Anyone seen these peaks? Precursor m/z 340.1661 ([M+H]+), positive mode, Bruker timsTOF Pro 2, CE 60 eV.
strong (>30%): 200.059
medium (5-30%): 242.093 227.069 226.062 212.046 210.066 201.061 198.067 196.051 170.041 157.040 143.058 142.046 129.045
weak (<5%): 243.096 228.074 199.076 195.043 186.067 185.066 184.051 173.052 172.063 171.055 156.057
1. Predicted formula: C19H21N3O3
2. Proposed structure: COc1cc(OC)c2ncc(C#N)c(N3CCC4OCCC4C3)c2c1
